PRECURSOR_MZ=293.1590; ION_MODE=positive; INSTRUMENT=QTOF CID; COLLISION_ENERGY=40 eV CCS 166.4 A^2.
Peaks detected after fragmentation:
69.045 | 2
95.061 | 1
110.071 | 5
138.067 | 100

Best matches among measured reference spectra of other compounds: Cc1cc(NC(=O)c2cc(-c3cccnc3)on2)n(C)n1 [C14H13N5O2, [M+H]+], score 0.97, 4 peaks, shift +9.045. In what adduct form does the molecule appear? [M+H]+. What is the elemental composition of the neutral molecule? C12H19F3N4O. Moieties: urea; pyrazole; trifluoromethyl. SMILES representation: C(F)(F)(F)CN(CCCC)C(=O)Nc1cc(C)nn1C.
